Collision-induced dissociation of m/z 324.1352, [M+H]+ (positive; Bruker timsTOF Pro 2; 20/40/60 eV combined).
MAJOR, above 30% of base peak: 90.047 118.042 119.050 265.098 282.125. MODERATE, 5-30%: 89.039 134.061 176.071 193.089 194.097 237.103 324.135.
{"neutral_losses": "C2H2O (ketene) to 282.125", "formula": "C18H17N3O3", "rdbe": "12", "groups": "amide, lactam, benzene ring", "name": "4-(acetamidomethyl)-N-(3-oxo-2,3-dihydro-1H-isoindol-5-yl)benzamide", "smiles": "CC(=O)NCc1ccc(C(=O)Nc2ccc3c(c2)C(=O)NC3)cc1"}
